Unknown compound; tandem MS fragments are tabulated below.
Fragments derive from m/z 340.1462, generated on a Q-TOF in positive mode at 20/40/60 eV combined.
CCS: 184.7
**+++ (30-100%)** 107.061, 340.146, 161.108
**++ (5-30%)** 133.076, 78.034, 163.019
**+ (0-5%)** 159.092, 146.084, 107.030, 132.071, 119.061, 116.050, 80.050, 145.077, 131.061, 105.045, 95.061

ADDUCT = [M+H]+
FORMULA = C19H18FN3O2
SMILES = O=C(NC1CCN(c2ccccn2)CC1)c1cc2cc(F)ccc2o1
